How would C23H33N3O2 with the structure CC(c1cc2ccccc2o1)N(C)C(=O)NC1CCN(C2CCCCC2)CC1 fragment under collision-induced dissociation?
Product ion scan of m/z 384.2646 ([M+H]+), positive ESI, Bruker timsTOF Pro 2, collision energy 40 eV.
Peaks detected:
mass/charge	84.0820	115.0548	117.0711	127.0873	145.0654	166.1597	209.1657	384.2655
Abund	0.09	0.04	0.08	0.14	1.00	0.19	0.52	0.05
